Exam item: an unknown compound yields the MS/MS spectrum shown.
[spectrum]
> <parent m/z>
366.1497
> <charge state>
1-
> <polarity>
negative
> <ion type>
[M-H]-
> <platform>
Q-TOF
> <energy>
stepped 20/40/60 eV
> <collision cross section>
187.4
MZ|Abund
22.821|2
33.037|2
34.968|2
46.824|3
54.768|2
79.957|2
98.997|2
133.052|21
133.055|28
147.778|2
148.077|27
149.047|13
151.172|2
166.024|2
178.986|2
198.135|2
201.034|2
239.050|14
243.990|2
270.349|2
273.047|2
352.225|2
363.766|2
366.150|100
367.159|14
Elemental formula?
C17H25N3O4S
In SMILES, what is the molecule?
O=S(=O)(NC(C)C(=O)N1CCCCCC1)c1ccc(NC(C)=O)cc1
Molecule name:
N-(4-{[1-(azepan-1-yl)-1-oxopropan-2-yl]sulfamoyl}phenyl)acetamide
